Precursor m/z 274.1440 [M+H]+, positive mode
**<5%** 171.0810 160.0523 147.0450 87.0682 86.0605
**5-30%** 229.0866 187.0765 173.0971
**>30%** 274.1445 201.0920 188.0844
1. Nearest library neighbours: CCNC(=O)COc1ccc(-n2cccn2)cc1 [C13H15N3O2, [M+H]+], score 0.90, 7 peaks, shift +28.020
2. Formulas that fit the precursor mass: C7H21FN5O3P (+0.4 ppm), C16H19NO3 (+0.8 ppm), C13H20FNO4 (-3.3 ppm), C10H21F2NO5 (-7.5 ppm), C14H18F3NO (+9.8 ppm); 14 CHNOPSFCl formulas within 10 ppm
3. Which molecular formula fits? C16H19NO3
4. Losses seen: C2H7N (dimethylamine or ethylamine) to 229.0866
5. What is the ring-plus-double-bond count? 8
6. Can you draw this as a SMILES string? C1CCCc2c1oc1ccc(OCC(=O)N(C)C)cc21
7. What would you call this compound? N,N-dimethyl-2-{8-oxatricyclo[7.4.0.0,2,7]trideca-1(9),2,4,6-tetraen-4-yloxy}acetamide
8. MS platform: Bruker timsTOF Pro 2
9. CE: 20 eV
10. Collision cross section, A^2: 171.4
